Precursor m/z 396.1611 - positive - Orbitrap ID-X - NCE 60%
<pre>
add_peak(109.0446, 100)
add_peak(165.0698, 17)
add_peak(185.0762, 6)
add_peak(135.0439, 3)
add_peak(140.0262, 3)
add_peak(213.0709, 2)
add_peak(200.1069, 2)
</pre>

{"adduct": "[M+H]+", "formula": "C23H22FNO4", "smiles": "COc1cccc(CNCc2ccc(C(=O)O)cc2)c1OCc1ccccc1F"}
